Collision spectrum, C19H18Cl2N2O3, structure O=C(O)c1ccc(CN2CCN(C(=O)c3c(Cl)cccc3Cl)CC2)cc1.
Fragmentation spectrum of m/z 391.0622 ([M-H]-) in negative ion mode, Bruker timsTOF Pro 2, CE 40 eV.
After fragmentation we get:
91.0555:8[C7H7-] 125.0161:8 144.9628:13[C6H3Cl2-] 179.0136:34 180.0217:17[C9H7ClNO-] 184.0662:13 185.0709:17 192.0221:11[C10H7ClNO-] 219.0332:100[C11H8ClN2O-] 311.0967:11[C18H16ClN2O-] 391.0609:20[C19H17Cl2N2O3-]
CCS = 206.1
